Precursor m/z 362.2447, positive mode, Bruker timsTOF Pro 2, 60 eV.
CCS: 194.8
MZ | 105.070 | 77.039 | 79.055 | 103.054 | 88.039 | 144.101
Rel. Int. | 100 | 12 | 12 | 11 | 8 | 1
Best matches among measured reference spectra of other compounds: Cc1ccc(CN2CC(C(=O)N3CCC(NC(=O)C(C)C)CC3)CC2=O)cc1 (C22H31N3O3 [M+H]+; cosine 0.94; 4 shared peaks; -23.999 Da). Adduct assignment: [M+H]+. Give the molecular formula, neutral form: C20H31N3O3. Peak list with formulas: 105.070 C8H9+, 103.054 C8H7+, 88.039 C3H6NO2+, 79.055 C6H7+, 77.039 C6H5+. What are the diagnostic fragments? 77.039 = phenyl. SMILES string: Cc1ccccc1CN1CCN(C(=O)CN(CC(=O)O)C(C)CC)CC1.
